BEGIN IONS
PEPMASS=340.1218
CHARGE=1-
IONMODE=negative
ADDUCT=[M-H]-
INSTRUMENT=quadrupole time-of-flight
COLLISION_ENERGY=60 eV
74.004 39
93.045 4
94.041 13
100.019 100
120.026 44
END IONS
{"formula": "C17H16FN5O2", "groups": "amide, nitrile, benzene ring, pyrimidine, aryl fluoride", "smiles": "N(c1ccncn1)C1COCCC1NC(=O)c1ccc(F)c(C#N)c1"}
